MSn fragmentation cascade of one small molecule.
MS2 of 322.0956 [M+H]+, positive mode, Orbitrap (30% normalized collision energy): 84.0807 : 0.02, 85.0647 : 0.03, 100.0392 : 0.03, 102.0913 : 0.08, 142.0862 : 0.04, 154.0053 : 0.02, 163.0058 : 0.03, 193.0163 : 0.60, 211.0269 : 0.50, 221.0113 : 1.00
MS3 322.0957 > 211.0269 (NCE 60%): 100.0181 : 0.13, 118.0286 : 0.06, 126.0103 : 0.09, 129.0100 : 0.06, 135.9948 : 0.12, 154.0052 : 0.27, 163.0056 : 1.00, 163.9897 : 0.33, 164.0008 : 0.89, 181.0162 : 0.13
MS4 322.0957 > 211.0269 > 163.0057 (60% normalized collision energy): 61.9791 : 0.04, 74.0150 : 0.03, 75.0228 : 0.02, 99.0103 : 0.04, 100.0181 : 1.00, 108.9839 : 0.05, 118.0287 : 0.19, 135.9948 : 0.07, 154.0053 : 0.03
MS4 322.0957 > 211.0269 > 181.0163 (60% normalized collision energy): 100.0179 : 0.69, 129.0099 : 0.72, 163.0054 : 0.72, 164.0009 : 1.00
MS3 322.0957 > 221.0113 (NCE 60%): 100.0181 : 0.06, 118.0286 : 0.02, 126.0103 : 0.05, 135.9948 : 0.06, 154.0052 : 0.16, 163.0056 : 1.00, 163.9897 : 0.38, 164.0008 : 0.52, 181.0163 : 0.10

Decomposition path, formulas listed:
C15H17ClN3O3+ -(C5H11NO)-> C10H6ClN2O2+
{"formula": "C15H16ClN3O3", "smiles": "O=C(Cn1cnc2cc(Cl)ccc2c1=O)NCC1CCCO1"}
